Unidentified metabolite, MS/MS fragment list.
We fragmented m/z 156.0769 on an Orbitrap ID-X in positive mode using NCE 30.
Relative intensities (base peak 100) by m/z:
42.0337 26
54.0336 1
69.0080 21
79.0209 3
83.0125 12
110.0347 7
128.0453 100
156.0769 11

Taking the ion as [M+H]+, the neutral mass is 156.0769 - 1.0073 = 155.0696 Da.
Got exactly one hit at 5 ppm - C6H9N3O2, +0.9 ppm error, RDBE 4.
Subformula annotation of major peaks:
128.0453 C4H6N3O2+, loss of ethylene (C2H4)
110.0347 C4H4N3O+, loss of C2H6O
It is 1-ethyl-4-methyl-1H-1,2,3-triazole-5-carboxylic acid, C6H9N3O2; SMILES string CCn1nnc(C)c1C(=O)O.
